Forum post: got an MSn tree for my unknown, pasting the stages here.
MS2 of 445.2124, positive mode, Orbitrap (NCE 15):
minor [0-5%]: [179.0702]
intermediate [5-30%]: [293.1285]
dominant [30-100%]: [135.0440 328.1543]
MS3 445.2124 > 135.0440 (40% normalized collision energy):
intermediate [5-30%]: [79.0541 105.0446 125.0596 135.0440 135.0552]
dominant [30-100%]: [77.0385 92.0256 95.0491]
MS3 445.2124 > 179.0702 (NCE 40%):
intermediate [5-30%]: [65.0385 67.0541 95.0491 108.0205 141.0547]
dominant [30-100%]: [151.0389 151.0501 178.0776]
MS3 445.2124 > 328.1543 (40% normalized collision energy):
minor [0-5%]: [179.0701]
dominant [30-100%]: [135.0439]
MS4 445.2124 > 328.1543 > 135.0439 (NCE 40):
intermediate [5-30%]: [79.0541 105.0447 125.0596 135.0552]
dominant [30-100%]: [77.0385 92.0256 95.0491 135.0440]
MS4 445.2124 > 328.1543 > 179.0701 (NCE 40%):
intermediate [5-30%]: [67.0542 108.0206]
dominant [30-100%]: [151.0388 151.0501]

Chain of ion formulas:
C27H29N2O4+ -(C19H22N2O2)-> C8H7O2+
C27H29N2O4+ -(C8H7N)-> C19H22NO4+ -(C11H15NO2)-> C8H7O2+
- Ionized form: [M+H]+
- Composition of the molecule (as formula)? C27H28N2O4
- What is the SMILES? CCOc1ccc(C(CNC(=O)c2ccc(OC)cc2)c2c[nH]c3ccccc23)cc1OC
